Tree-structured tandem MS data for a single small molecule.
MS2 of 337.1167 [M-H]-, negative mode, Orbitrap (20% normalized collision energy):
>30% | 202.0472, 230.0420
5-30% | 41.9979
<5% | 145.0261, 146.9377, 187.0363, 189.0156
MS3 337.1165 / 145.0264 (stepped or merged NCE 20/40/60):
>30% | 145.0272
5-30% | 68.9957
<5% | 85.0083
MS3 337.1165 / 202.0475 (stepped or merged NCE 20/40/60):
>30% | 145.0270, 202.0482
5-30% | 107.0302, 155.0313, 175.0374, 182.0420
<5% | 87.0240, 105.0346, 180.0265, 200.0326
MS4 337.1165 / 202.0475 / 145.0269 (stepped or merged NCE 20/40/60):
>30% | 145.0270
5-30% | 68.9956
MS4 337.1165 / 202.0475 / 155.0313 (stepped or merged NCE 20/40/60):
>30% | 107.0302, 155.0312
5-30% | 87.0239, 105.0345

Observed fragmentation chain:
C17H16F3N2O2-, minus C10H12N2O2 gives C7H4F3-
- Write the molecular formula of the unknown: C17H17F3N2O2
- Compound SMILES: Cc1ccc(NC(=O)NCC(O)c2ccc(C(F)(F)F)cc2)cc1
